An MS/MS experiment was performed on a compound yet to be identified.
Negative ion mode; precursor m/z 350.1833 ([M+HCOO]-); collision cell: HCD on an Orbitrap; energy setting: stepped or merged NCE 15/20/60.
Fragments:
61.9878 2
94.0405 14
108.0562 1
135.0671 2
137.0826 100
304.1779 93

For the [M+HCOO]- case the neutral comes to 350.1833 - 44.9982 = 305.1851 Da.
Formula: C15H23N5O2, -0.3 ppm, RDBE 7 (one of 6 candidates at 5 ppm).
Working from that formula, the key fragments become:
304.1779 C15H22N5O2-, loss of formic acid from the adduct (CH2O2)
137.0826 C6H9N4-, loss of C10H15NO4
94.0405 C4H4N3-, loss of C12H20N2O4
Assign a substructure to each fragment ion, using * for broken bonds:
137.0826 *N1CCC(c2ncn[nH]2)C1
Annotation: CC(=O)NC1(C(=O)N2CCC(c3ncn[nH]3)C2)CCCCC1, C15H23N5O2
